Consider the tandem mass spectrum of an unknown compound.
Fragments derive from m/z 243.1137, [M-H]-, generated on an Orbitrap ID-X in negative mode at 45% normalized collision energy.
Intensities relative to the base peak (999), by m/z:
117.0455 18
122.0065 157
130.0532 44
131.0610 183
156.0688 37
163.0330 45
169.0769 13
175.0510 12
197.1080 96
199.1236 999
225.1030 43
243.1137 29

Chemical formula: C14H16N2O2. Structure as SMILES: O=C(O)C1CCCCC1c1nc2ccccc2[nH]1.
